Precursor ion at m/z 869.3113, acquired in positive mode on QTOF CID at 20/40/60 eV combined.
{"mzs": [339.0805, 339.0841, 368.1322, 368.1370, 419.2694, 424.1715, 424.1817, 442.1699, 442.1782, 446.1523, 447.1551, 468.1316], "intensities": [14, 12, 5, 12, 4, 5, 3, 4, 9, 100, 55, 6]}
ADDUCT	[2M+Na]+
NEUTRAL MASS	423.1617
FORMULA	C23H25N3O3S
GROUPS	amide; lactam; thioether; benzene ring; piperidine
SMILES	O=C1CCSc2ccc(C(=O)NCc3ccc(C(=O)N4CCCCC4)cc3)cc2N1
NAME	4-oxo-N-{[4-(piperidine-1-carbonyl)phenyl]methyl}-2,3,4,5-tetrahydro-1,5-benzothiazepine-7-carboxamide
